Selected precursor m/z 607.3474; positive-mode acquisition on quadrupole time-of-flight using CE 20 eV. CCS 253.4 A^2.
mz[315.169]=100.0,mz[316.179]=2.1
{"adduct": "[2M+Na]+", "formula": "C16H24N2O3", "precursor_ion": "C32H48N4NaO6+"}
